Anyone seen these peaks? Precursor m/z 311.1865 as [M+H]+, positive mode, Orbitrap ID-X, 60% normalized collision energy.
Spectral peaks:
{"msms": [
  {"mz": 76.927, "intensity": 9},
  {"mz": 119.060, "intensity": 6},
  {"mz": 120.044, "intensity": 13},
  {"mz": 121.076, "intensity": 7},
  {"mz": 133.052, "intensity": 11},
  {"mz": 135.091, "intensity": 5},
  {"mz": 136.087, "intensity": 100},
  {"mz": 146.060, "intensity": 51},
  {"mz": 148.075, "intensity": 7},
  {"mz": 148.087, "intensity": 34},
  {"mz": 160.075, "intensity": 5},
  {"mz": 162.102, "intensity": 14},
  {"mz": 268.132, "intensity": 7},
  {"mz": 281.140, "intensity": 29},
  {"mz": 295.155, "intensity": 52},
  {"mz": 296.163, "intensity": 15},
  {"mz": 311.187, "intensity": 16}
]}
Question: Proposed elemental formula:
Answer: C18H22N4O
Question: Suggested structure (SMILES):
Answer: N1(c2ccnc(C3CC3)n2)CCN(c2ccccc2OC)CC1
Question: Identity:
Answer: 2-cyclopropyl-4-[4-(2-methoxyphenyl)piperazin-1-yl]pyrimidine
